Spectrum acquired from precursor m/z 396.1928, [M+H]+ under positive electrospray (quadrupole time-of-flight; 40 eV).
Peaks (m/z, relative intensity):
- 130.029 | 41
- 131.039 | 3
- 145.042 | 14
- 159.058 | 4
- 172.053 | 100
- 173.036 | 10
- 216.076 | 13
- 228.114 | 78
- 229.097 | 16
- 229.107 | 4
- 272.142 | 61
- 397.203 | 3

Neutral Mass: 395.1845
Formula: C22H25N3O4
Rdbe: 12
Groups: amide; benzene ring; morpholine; furan
Name: 4-[3-(5-methylfuran-2-yl)morpholine-4-carbonyl]-2-(2-methylpropyl)-1,2-dihydrophthalazin-1-one
Smiles: Cc1ccc(C2COCCN2C(=O)c2nn(CC(C)C)c(=O)c3ccccc23)o1
